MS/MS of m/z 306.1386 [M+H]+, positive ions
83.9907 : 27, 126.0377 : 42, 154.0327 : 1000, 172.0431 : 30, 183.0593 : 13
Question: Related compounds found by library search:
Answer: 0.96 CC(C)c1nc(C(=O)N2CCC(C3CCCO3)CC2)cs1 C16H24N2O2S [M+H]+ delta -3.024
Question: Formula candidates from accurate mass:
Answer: C14H19N5OS (+1.0 ppm), C12H24N3O2PS (-4.5 ppm), C16H20ClN3O (+6.0 ppm), C8H21F2N5O3S (-6.5 ppm); 27 CHNOPSFCl formulas within 10 ppm
Question: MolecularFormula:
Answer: C14H19N5OS
Question: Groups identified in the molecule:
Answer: amide; piperidine; thiazole
Question: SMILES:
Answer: c1(C(C)C)nc(C(=O)N2CCC(n3ccnn3)CC2)cs1
Question: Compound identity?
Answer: 1-[2-(propan-2-yl)-1,3-thiazole-4-carbonyl]-4-(1H-1,2,3-triazol-1-yl)piperidine
Question: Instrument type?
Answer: Bruker timsTOF Pro 2
Question: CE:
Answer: 40 eV
Question: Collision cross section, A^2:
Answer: 165.7
